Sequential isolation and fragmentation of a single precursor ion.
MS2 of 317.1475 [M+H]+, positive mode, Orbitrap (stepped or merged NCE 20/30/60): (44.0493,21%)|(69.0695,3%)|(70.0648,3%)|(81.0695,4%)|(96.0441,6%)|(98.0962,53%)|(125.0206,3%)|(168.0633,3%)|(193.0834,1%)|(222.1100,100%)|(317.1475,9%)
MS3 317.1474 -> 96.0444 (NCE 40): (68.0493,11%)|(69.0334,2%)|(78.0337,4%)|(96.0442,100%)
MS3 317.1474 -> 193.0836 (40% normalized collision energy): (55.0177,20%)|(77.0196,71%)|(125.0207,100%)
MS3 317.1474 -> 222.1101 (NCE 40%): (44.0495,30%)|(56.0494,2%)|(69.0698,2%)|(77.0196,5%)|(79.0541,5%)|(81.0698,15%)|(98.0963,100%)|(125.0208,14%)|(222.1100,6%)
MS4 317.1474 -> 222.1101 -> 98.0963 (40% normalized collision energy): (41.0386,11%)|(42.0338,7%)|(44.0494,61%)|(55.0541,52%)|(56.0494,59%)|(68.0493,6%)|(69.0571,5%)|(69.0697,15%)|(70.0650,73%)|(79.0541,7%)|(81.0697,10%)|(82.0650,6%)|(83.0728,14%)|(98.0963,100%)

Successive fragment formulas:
C15H20F3N2O2+ -(C10H14F3NO)-> C5H6NO+
C15H20F3N2O2+ -(C6H8N2O)-> C9H12F3O+
C15H20F3N2O2+ -(C5H5NO)-> C10H15F3NO+ -(C4H3F3O)-> C6H12N+
formula	C15H19F3N2O2
smiles	O=C(CCC(F)(F)F)N1CCCC(COc2ccncc2)C1
